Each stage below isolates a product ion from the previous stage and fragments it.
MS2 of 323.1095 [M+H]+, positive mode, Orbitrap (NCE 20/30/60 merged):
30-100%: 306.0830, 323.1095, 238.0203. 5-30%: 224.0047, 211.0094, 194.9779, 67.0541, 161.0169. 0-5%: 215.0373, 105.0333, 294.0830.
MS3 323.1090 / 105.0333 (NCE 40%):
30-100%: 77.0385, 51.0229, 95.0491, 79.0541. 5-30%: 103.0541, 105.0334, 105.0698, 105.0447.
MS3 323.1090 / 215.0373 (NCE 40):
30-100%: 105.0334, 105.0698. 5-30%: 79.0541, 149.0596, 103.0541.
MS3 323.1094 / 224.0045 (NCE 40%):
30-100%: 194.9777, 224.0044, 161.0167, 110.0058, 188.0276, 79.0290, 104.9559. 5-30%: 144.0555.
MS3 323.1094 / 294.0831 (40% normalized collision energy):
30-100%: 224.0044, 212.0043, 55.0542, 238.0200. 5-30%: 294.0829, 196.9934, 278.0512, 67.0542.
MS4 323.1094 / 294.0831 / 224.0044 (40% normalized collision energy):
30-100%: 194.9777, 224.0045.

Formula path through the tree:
C15H20ClN4S+, minus C6H13N gives C9H7ClN3S+
C15H20ClN4S+, minus CH3N gives C14H17ClN3S+, minus C5H10 gives C9H7ClN3S+
FORMULA: C15H19ClN4S
NAME: 1-{1-[6-(5-chlorothiophen-2-yl)pyridazin-3-yl]piperidin-3-yl}ethan-1-amine
SMILES: c1(-c2ccc(Cl)s2)ccc(N2CCCC(C(C)N)C2)nn1
